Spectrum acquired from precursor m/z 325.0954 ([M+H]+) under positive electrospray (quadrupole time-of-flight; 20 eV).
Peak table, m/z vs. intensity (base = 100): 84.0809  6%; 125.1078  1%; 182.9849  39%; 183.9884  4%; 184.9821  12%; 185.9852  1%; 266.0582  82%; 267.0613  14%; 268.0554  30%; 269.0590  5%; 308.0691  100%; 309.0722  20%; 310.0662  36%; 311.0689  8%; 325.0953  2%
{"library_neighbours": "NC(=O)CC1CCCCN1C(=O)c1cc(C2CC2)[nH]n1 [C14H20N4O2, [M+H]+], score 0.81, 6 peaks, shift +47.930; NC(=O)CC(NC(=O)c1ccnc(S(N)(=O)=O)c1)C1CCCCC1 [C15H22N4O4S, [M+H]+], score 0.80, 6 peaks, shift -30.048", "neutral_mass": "324.0877", "candidate_formulas": "C15H17ClN2O4 (+1.4 ppm), C14H22Cl2O4 (-4.3 ppm), C13H13F5N2O2 (-4.9 ppm), C14H17F4O2P (-6.5 ppm), C13H16ClF3N2O2 (+8.9 ppm); 72 CHNOPSFCl formulas within 10 ppm", "formula": "C15H17ClN2O4", "diagnostic_ions": "84.0809 = tetrahydropyridinium (piperidine type)", "groups": "amide, benzene ring, piperidine, aryl chloride", "smiles": "NC(=O)CC1CCCCN1C(=O)c1cc(Cl)c2c(c1)OCO2"}
